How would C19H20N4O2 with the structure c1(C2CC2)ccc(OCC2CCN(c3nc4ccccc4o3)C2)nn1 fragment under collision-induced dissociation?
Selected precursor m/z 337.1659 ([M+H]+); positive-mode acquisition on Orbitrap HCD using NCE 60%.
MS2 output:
{"x": [55.0541,67.0541,120.0441,135.0551,137.0707,147.0551,173.0709,201.1022], "intensity": [6,7,3,4,8,100,33,20], "ion": ["C4H7+","C5H7+","C7H6NO+","C7H7N2O+","C7H9N2O+","C8H7N2O+","C10H9N2O+","C12H13N2O+"]}
